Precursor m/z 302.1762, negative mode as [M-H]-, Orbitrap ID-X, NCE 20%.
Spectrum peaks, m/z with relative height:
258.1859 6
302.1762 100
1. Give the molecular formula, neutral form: C18H25NO3
2. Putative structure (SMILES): Cc1ccc(NC(=O)C2CCC(C)(C(=O)O)C2(C)C)cc1C
